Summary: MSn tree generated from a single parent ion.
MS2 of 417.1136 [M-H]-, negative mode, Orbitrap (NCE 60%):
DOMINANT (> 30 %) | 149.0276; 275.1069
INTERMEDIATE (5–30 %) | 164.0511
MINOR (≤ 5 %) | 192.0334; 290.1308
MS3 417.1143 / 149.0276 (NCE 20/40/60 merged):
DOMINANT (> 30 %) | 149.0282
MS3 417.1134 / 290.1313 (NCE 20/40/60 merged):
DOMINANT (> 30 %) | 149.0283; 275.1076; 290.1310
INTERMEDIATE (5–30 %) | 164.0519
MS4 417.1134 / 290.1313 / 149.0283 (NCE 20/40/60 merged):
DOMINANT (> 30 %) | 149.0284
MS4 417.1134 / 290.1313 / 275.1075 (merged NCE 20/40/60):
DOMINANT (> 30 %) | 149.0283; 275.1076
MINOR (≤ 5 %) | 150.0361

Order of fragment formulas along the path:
C20H19ClFN4O3-, minus C5H2ClNO gives C15H17FN3O2-, minus C7H13N2O gives C8H4FNO-
C20H19ClFN4O3-, minus C5H2ClNO gives C15H17FN3O2-, minus CH3 gives C14H14FN3O2-
- Which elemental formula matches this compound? C20H20ClFN4O3
- Tentative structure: COc1ccc(F)c2[nH]c(C(=O)NC3CCN(C(=O)c4cc(Cl)c[nH]4)CC3)cc12
